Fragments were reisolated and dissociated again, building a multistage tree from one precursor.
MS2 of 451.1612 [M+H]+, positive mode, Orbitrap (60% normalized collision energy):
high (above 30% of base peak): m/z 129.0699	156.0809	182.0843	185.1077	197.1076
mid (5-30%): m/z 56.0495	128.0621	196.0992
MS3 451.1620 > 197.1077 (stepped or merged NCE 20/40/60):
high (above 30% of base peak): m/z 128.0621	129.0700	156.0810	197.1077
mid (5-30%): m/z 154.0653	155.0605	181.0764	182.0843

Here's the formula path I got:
C23H23N4O6+ -(C10H10N2O6)-> C13H13N2+
Which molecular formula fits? C23H22N4O6. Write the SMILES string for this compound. c1cccc2c1C(O)(CC(C(=O)O)n1cnc3ccccc3c1=O)C1N2C(=O)C(C)(C)N1O.
